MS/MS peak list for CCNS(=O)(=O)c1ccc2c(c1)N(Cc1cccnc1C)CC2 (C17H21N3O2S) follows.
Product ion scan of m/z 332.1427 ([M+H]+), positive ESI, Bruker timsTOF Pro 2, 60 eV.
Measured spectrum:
Ion m/z	RA	Annotation
77.039	13	C6H5+
78.034	9	C5H4N+
79.054	13
91.055	3	C7H7+
92.049	2	C6H6N+
93.057	16	C6H7N+
106.066	100	C7H8N+
108.080	12	C7H10N+
117.058	3	C8H7N+
118.065	7	C8H8N+
131.073	4	C9H9N+
CCS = 174.9
